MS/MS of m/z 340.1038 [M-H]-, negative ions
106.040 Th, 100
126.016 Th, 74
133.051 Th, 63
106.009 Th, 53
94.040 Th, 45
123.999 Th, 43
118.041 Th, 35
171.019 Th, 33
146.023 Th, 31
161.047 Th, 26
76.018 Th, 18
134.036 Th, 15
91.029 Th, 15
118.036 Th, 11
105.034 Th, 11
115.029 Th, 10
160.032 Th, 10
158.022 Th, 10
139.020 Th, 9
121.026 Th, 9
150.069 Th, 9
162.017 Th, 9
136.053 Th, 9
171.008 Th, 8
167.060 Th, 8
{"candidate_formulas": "C10H16N9O3P (-0.9 ppm), C14H14F3N5O2 (+3.3 ppm), C19H14F3N3 (-8.5 ppm); 67 CHNOPSFCl formulas within 10 ppm", "formula": "C14H14F3N5O2", "groups": "amide, methoxy, pyridine, pyrrolidine, trifluoromethyl", "smiles": "COC1CC(c2ncn[nH]2)N(C(=O)c2ccc(C(F)(F)F)cn2)C1", "instrument": "Bruker timsTOF Pro 2", "collision_energy": "60 eV", "ccs": "182.2"}
